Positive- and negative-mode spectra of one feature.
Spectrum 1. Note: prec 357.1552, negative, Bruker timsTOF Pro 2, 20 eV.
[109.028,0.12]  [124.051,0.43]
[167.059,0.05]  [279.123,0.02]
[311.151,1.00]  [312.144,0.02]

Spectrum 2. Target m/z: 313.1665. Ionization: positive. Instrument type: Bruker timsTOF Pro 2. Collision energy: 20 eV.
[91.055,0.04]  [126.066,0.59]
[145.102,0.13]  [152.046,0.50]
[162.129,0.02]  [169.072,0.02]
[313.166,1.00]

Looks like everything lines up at 312.1570 from 357.1552 as [M+HCOO]-; 312.1592 from 313.1665 as [M+H]+ neutral.
- Empirical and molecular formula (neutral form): C17H20N4O2
- What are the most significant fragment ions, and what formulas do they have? from the [M+HCOO]- precursor, 311.151 C17H19N4O2-; 167.059 C6H7N4O2-; 124.051 C5H6N3O-
- Structural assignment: COc1ncncc1NC(=O)NC(Cc1ccccc1)C1CC1
